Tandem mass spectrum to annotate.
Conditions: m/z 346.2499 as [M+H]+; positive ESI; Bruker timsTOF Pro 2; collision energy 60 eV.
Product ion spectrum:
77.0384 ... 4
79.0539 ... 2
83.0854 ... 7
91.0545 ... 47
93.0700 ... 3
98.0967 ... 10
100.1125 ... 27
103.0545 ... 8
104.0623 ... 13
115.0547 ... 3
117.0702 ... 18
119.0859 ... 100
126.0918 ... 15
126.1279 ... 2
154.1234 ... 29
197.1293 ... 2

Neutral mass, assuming [M+H]+: 346.2499 - 1.0073 = 345.2426 Da.
Neutral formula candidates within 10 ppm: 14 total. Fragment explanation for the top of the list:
C13H31N9S +0.9 ppm, 74%
C20H31N3O2 +2.9 ppm, 99%
C13H28FN9O +7.4 ppm, 89%
C25H31N -8.8 ppm, 83%
On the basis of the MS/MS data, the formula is C20H31N3O2 (+2.9 ppm; 7 rings and double bonds).
Formulas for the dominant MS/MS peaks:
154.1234 C9H16NO+, loss of C11H16N2O
126.0918 C7H12NO+, loss of C13H20N2O
119.0859 C9H11+, loss of C11H21N3O2
117.0702 C9H9+, loss of C11H23N3O2
104.0623 C8H8+, loss of C12H24N3O2
100.1125 C6H14N+, loss of C14H18N2O2
91.0545 C7H7+, loss of C13H25N3O2; benzyl/tropylium
With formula C20H31N3O2, the structure that explains the spectrum is CN(Cc1ccc(CC)cc1)C(=O)NCCC(=O)N1CCCCCC1.
